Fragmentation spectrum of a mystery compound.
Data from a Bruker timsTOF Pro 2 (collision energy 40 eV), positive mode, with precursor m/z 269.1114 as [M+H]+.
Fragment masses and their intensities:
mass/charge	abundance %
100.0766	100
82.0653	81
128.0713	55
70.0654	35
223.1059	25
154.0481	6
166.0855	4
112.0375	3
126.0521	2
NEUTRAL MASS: 268.1035
PRECURSOR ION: C10H16F3N2O3+
FRAGMENTS: 223.1059 C9H14F3N2O+; 128.0713 C6H10NO2+; 100.0766 C5H10NO+; 82.0653 C5H8N+; 70.0654 C4H8N+
NEUTRAL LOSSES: CH2O2 (formic acid (or H2O + CO)) to 223.1059
DIAGNOSTIC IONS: 70.0654 = pyrrolinium (proline/pyrrolidine immonium)
FORMULA: C10H15F3N2O3
RDBE: 3
GROUPS: carboxylic acid; amide; tertiary amine; pyrrolidine; trifluoromethyl
SMILES: CN(CC(F)(F)F)C(=O)CN1CCCC1C(=O)O
NAME: (2R)-1-{[methyl(2,2,2-trifluoroethyl)carbamoyl]methyl}pyrrolidine-2-carboxylic acid
